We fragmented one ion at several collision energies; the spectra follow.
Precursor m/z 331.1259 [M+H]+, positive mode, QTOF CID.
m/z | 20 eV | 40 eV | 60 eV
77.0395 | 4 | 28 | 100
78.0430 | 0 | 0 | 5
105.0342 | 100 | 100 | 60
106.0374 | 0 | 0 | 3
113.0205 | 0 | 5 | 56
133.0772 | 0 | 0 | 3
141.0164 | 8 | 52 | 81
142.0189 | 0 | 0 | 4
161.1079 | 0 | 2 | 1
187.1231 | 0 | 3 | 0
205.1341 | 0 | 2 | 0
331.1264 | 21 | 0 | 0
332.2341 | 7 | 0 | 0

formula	C18H16F2N2O2
smiles	c1c(F)ccc(C(=O)N2CCN(C(=O)c3ccccc3)CC2)c1F
